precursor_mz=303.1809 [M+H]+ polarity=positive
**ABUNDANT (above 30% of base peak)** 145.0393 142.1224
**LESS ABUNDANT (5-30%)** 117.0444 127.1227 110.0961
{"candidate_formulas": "C16H30OS2 (-0.6 ppm), C16H22N4O2 (-2.2 ppm), C9H19FN10O (+2.9 ppm), C8H24ClFN8O (-3.1 ppm), C9H22N10S (-4.4 ppm); 9 CHNOPSFCl formulas within 5 ppm", "formula": "C16H22N4O2", "groups": "amide; methoxy; secondary amine; pyridine; piperidine", "smiles": "COCC1(CNC(=O)c2c[nH]c3ncccc23)CCNCC1", "instrument": "Orbitrap ID-X", "collision_energy": "60% (normalized)"}
